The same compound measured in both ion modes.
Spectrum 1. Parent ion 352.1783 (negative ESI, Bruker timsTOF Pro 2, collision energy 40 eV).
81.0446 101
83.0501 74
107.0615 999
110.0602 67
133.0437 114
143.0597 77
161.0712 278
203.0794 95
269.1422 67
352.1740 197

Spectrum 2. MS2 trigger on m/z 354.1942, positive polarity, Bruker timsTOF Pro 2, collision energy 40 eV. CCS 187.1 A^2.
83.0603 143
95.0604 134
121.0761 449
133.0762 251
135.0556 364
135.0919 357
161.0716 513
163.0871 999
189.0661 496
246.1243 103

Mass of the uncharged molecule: 353.1856 from 352.1783 as [M-H]-, 353.1869 from 354.1942 as [M+H]+.
Q: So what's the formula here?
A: C19H23N5O2
Q: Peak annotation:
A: from the [M+H]+ precursor, 189.0661 C10H9N2O2+; 163.0871 C9H11N2O+; 161.0716 C9H9N2O+; 135.0556 C7H7N2O+; 121.0761 C7H9N2+
Q: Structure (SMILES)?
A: Cc1ncccc1NC(=O)C1CCC(=O)N(C2CC2)C1c1nccn1C
Q: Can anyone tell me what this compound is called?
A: (2S,3S)-1-cyclopropyl-2-(1-methyl-1H-imidazol-2-yl)-N-(2-methylpyridin-3-yl)-6-oxopiperidine-3-carboxamide
